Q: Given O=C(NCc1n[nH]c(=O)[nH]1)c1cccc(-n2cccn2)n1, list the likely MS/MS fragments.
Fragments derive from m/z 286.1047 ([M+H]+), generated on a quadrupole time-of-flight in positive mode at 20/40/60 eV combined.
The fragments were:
m/z | RelativeIntensity | ion
--- | --- | ---
286.1053 | 32 | C12H12N7O2+
268.0959 | 6 | C12H10N7O+
189.0775 | 40 | C9H9N4O+
172.0509 | 27 | C9H6N3O+
171.0670 | 17 | C9H7N4+
144.0561 | 100 | C8H6N3+
143.0479 | 5 | 
117.0450 | 68 | C7H5N2+
98.0353 | 11 | C3H4N3O+
90.0342 | 16 | C6H4N+
CCS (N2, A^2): 158.7
